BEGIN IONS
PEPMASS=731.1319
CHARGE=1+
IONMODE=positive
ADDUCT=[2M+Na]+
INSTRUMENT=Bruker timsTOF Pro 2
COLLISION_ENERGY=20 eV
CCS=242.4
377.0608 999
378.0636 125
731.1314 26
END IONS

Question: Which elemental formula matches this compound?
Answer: C15H18N2O4S2
Question: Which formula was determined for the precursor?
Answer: C30H36N4NaO8S4+
